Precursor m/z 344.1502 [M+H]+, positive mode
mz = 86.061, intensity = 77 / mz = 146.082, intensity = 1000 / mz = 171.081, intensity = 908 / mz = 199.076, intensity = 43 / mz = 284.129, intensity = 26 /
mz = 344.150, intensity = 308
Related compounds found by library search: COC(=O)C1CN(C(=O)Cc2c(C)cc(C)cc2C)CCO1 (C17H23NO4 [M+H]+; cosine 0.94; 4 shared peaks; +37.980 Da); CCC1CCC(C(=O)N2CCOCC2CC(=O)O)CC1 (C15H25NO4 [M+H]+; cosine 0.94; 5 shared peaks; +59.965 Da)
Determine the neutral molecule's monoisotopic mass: 343.1420
From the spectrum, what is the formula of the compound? C19H21NO5
Give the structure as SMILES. COC(=O)C1CN(C(=O)Cc2cccc3ccc(OC)cc23)CCO1
Assigned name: methyl 4-[2-(7-methoxynaphthalen-1-yl)acetyl]morpholine-2-carboxylate
Instrument: Bruker timsTOF Pro 2
CE: 20 eV
CCS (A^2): 177.9
